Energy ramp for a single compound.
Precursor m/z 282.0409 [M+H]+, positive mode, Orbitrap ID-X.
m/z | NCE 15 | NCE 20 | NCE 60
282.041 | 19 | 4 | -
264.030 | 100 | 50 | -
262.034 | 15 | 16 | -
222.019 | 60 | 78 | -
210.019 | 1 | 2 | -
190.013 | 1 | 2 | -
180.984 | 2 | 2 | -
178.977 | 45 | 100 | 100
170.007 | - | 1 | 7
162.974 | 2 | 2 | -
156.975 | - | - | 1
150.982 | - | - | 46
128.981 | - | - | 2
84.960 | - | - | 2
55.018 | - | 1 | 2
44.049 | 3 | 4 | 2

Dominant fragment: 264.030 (C10H9F3NO2S+) at low energy, 178.977 (C6H2F3OS+) at high energy.
FRAGMENTS: 264.030 C10H9F3NO2S+, 262.034 C10H10F2NO3S+, 222.019 C8H7F3NOS+, 178.977 C6H2F3OS+, 150.982 C5H2F3S+
FORMULA: C10H10F3NO3S
SMILES: CN(CCC(=O)O)C(=O)c1ccsc1C(F)(F)F
